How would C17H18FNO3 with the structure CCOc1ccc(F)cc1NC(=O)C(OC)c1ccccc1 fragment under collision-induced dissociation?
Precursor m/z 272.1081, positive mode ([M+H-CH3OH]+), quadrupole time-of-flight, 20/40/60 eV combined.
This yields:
5–30 %: [166.0303 [C8H5FNO2+] / 198.0720 [C13H9FN+] / 216.0825 [C13H11FNO+] / 98.0404 [C5H5FN+]]
> 30 %: [194.0619 [C10H9FNO2+] / 91.0544 [C7H7+] / 244.1140 [C15H15FNO+] / 138.0356 [C7H5FNO+] / 110.0404 [C6H5FN+] / 272.1088 [C16H15FNO2+] / 214.0670 [C13H9FNO+] / 83.0293 [C5H4F+]]
Ion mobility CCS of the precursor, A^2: 160.0
